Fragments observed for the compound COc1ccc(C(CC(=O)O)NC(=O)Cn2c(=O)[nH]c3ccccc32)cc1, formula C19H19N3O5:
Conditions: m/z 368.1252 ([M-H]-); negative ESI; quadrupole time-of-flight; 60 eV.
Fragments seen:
above 30% of base peak: [132.033 [C7H4N2O-],145.041 [C8H5N2O-]]
5-30%: [117.046 [C7H5N2-],147.057 [C8H7N2O-]]
CCS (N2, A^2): 187.3
